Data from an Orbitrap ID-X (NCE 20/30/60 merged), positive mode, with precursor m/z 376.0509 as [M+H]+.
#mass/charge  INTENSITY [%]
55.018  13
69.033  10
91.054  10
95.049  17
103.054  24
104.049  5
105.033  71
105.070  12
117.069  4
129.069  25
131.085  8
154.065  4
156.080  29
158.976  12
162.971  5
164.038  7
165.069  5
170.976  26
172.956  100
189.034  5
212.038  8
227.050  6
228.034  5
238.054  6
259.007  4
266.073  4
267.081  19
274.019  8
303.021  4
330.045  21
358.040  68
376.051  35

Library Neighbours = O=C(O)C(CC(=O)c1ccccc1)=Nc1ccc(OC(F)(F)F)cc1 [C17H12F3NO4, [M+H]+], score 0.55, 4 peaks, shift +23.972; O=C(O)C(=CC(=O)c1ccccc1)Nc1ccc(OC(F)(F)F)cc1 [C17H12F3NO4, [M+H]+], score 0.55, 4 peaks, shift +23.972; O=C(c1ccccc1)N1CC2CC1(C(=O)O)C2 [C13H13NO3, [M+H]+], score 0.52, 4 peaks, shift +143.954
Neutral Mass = 375.0429
Formula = C19H15Cl2NO3
Fragments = 358.040 C19H14Cl2NO2+, 330.045 C18H14Cl2NO+, 156.080 C11H10N+
Neutral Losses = H2O (water) to 358.040, CH2O2 (formic acid (or H2O + CO)) to 330.045
Smiles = O=C(O)CCCc1nc(-c2ccc(Cl)c(Cl)c2)c(-c2ccccc2)o1
